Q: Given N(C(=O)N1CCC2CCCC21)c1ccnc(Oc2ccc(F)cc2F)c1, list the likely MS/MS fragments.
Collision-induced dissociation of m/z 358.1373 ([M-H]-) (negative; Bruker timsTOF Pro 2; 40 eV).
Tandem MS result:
# s (>30%)
338.1318
# m (5-30%)
136.0204; 175.0318; 184.0208; 201.0471; 227.0254; 312.1154; 318.1259
# w (<5%)
125.0288; 213.1040; 310.1018
Collision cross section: 192.0
